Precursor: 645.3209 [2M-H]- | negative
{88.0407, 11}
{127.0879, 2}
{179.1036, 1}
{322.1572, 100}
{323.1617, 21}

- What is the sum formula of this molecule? C16H22FN3O3
- Fragment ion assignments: 322.1572 C16H21FN3O3-; 88.0407 C3H6NO2-
- Molecular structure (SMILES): CC(NC(=O)C(C)N1CCN(c2ccc(F)cc2)CC1)C(=O)O
- Which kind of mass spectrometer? Bruker timsTOF Pro 2
- Which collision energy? 20/40/60 eV combined
- Collision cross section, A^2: 246.2
